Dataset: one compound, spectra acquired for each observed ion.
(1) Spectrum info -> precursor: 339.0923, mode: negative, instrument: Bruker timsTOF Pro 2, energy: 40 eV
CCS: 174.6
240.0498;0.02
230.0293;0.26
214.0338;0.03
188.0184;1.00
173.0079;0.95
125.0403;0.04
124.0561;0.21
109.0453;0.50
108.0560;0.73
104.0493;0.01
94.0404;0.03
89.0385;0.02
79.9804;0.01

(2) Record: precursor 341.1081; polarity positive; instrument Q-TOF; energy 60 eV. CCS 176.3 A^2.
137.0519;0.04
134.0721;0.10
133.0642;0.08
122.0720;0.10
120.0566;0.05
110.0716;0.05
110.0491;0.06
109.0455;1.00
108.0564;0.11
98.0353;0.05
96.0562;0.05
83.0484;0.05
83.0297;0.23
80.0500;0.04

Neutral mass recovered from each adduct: 340.0996 from 339.0923 as [M-H]-, 340.1008 from 341.1081 as [M+H]+.
{"formula": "C14H17FN4O3S", "fragments": "from the [M+H]+ precursor, 110.0716 C5H8N3+; 109.0455 C7H6F+; 98.0353 C3H4N3O+; 83.0484 C5H7O+; 80.0500 C5H6N+", "smiles": "Cc1ccc(S(=O)(=O)NCC2CCC(c3ncn[nH]3)O2)cc1F", "name": "3-fluoro-4-methyl-N-{[(2R,5S)-5-(1H-1,2,4-triazol-5-yl)oxolan-2-yl]methyl}benzene-1-sulfonamide"}
